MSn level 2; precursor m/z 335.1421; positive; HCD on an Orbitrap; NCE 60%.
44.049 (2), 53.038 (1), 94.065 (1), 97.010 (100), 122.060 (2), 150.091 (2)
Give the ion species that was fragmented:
[M+H]+
Possible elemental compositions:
C17H22N2O3S (-0.9 ppm), C14H26ClF3OS (+1.0 ppm), C8H24FN6O3PS (-1.2 ppm), C18H15FN6 (+1.8 ppm), C10H25ClFN4O3P (+3.4 ppm); 33 CHNOPSFCl formulas within 5 ppm
Write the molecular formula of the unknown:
C17H22N2O3S
Candidate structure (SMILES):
c1(CN(CCOC)C(=O)Nc2ccccc2OCC)ccsc1
